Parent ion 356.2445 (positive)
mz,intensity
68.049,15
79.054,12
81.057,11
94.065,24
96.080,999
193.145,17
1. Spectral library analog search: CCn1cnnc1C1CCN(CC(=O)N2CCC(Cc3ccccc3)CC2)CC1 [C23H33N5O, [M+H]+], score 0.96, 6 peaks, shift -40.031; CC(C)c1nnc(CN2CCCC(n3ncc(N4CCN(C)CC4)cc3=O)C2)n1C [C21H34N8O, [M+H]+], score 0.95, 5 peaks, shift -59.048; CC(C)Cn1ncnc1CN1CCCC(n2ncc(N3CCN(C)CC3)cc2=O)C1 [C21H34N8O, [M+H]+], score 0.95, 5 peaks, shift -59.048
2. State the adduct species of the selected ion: [M+H]+
3. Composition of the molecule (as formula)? C20H29N5O
4. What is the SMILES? CCn1cnnc1C1CCN(CC(=O)N(c2ccccc2)C(C)C)CC1
5. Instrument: Orbitrap ID-X
6. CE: 60% (normalized)
